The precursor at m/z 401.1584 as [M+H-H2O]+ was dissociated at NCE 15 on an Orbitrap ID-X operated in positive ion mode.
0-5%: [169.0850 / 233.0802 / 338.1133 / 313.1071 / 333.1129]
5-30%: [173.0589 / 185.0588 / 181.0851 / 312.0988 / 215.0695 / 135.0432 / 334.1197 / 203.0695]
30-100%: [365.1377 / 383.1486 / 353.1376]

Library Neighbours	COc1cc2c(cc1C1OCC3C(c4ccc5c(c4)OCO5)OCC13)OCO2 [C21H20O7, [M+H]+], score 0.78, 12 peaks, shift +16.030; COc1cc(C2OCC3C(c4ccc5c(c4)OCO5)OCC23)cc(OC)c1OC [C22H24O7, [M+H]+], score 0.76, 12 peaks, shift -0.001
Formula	C22H26O8
Fragments	383.1486 C22H23O6+, 365.1377 C22H21O5+, 353.1376 C21H21O5+
Neutral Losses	H2O (water) to 383.1486; H4O2 (two waters) to 365.1377
Rdbe	10
Class	Lignans, neolignans and related compounds > Aryltetralin lignans
Name	Picropodophyllol
Smiles	COc1cc(C2c3cc4c(cc3C(O)C(CO)C2CO)OCO4)cc(OC)c1OC
